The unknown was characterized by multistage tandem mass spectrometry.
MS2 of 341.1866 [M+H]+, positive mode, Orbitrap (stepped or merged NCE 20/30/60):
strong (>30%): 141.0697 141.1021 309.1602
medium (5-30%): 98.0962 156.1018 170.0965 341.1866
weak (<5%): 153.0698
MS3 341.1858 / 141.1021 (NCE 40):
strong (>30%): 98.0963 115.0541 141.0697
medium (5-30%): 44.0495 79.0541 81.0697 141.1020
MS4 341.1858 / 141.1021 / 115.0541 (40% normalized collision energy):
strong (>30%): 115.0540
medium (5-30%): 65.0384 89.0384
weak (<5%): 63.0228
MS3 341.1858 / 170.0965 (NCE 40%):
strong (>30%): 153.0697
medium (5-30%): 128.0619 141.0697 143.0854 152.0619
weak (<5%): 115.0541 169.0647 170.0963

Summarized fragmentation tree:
C20H25N2O3+, minus C13H12O2 gives C7H13N2O+
C20H25N2O3+, minus C8H13NO3 gives C12H12N+
Formula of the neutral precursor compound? C20H24N2O3
Which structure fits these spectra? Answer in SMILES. COC(=O)N1CCC(CNC(=O)Cc2cccc3ccccc23)CC1
